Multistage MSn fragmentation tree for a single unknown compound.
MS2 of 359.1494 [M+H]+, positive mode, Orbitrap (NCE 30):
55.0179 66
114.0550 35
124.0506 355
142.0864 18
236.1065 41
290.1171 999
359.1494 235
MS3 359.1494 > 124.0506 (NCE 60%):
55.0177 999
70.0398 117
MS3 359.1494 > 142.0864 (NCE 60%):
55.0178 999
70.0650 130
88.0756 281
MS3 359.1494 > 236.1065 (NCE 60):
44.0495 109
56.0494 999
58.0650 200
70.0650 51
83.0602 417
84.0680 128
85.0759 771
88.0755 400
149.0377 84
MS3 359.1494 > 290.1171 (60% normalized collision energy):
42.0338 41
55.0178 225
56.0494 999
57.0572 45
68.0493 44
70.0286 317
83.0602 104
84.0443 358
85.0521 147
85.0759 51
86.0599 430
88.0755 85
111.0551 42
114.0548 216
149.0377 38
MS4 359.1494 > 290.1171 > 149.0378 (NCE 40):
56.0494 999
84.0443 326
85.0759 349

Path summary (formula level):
C13H23N6O4S+ -(C8H17N3O3S)-> C5H6N3O+
C13H23N6O4S+ -(C5H5N3O)-> C8H18N3O3S+
C13H23N6O4S+ -(C2H3N3)-> C11H20N3O4S+ -(C7H11NO2)-> C4H9N2O2S+
Which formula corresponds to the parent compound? C13H22N6O4S. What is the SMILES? O=C(CCn1cncn1)N1CCN(S(=O)(=O)N2CCOCC2)CC1.
